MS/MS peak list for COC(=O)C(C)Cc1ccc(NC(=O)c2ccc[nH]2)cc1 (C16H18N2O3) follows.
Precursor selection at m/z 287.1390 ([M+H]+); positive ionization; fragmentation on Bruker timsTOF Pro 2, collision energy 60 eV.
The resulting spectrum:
HIGH:
106.0655 [C7H8N+]
MID:
77.0390 [C6H5+], 79.0542 [C6H7+], 94.0289 [C5H4NO+]
LOW:
66.0340 [C4H4N+], 93.0574 [C6H7N+], 119.0735
